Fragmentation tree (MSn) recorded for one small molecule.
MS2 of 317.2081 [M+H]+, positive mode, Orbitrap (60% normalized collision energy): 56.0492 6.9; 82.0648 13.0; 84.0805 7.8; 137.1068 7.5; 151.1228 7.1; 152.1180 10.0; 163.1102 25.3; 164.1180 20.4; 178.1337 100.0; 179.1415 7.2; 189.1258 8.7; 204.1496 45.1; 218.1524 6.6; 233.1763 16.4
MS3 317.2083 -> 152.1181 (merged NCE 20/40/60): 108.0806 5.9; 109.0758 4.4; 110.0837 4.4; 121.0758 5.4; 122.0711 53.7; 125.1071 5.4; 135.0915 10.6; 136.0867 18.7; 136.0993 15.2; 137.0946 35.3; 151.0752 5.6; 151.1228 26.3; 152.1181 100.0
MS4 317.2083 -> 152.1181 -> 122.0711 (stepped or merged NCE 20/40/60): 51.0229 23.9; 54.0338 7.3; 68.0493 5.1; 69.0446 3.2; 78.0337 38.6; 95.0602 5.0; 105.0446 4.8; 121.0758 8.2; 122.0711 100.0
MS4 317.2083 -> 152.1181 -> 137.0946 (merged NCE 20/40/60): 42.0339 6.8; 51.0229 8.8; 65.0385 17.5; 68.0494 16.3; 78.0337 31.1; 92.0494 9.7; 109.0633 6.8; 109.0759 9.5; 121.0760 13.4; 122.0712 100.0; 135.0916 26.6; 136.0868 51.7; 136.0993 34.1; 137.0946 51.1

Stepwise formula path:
C16H25N6O+ -(C8H11N3O)-> C8H14N3+ -(C2H6)-> C6H8N3+
C16H25N6O+ -(C8H11N3O)-> C8H14N3+ -(CH3)-> C7H11N3+
- What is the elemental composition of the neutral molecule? C16H24N6O
- Molecular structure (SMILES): Cc1noc(CN2CCN(c3cc(C(C)(C)C)ncn3)CC2)n1
